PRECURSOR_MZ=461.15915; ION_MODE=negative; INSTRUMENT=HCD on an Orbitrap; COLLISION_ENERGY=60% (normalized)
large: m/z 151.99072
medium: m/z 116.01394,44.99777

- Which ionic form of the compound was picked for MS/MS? [M+HCOO]-
- Give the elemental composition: C21H25ClN4O3
- Proper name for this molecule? Androgen receptor antagonist 1
- Molecular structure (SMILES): CC1(C)C(NC(=O)c2cnn(CCO)c2)C(C)(C)C1Oc1ccc(C#N)c(Cl)c1
